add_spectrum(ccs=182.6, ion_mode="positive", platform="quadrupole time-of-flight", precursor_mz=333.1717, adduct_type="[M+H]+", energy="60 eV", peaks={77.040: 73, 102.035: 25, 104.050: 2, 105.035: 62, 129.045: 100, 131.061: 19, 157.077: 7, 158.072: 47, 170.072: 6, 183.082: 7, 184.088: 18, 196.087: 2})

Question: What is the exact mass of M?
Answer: 332.1637
Question: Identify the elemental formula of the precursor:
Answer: C20H21N4O+
Question: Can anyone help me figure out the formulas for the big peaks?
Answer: 184.088 C11H10N3+, 158.072 C9H8N3+, 157.077 C10H9N2+, 131.061 C8H7N2+, 129.045 C8H5N2+, 105.035 C7H5O+, 102.035 C7H4N+, 77.040 C6H5+
Question: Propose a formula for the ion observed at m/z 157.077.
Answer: C10H9N2+
Question: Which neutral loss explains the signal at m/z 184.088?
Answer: C9H11NO
Question: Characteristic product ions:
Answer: 105.035 = benzoyl; 77.040 = phenyl
Question: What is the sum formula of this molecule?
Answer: C20H20N4O
Question: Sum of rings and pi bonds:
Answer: 13
Question: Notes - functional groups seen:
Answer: amide; benzene ring; piperidine
Question: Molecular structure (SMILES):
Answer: O=C(NC1CCN(c2cnc3ccccc3n2)CC1)c1ccccc1
